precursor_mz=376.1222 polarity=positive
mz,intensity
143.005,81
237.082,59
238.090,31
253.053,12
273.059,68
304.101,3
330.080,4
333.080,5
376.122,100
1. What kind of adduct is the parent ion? [M+H]+
2. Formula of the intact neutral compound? C19H19ClFN3O2
3. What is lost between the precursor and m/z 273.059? C4H9NO2
4. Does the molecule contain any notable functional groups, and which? carbamate; benzene ring; imidazole; aryl fluoride; aryl chloride
5. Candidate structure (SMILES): CCOC(=O)N(C)Cc1nc2ccccc2n1Cc1c(F)cccc1Cl
6. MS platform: Orbitrap ID-X
7. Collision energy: stepped or merged NCE 20/30/60
